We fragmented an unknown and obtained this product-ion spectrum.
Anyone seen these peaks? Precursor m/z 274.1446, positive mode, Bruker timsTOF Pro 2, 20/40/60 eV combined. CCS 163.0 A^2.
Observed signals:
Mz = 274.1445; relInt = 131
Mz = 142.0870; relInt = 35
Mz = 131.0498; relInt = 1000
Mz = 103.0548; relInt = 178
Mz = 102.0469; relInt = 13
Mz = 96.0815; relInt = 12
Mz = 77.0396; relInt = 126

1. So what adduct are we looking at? [M+H]+
2. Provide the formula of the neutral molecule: C16H19NO3
3. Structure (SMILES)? CC1CN(Cc2coc3ccccc23)CC1(C)C(=O)O
